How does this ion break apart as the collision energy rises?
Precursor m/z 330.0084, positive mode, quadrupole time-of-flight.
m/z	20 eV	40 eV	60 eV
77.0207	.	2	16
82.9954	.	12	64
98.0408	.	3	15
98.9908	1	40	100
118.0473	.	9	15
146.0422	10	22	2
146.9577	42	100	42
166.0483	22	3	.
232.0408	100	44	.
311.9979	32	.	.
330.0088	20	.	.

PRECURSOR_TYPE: [M+H]+
Determine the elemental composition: C10H10F3NO4S2
Give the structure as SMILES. O=C(O)C1(C(F)(F)F)CCN(S(=O)(=O)c2cccs2)C1
